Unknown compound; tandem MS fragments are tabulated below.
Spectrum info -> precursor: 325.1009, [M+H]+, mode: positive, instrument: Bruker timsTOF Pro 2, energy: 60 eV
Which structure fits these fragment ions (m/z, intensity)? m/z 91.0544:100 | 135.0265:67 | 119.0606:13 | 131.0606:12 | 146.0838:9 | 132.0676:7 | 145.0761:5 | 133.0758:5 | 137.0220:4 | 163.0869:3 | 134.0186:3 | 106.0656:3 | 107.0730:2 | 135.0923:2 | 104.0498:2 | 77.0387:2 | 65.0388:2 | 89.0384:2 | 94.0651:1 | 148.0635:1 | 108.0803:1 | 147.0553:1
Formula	C18H16N2O2S
Smiles	CN1C(=O)CN(C(=O)C2CSc3ccccc32)c2ccccc21
